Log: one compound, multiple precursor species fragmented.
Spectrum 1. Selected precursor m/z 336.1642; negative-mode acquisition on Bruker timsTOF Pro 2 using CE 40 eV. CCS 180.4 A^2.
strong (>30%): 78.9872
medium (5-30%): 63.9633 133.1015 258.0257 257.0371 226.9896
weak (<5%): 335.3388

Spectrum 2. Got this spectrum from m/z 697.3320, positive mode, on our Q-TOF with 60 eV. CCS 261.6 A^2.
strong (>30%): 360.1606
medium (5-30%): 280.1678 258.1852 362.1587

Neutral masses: 337.1715 from 336.1642 as [M-H]-; 337.1714 from 697.3320 as [2M+Na]+.
Formula: C18H27NO3S
Fragments: from the [M-H]- precursor, 133.1015 C10H13-, 78.9872 CH3O2S-, 63.9633 O2S-
Smiles: O=C(NC1CCCC(S(C)(=O)=O)C1)C(CCC)c1ccccc1
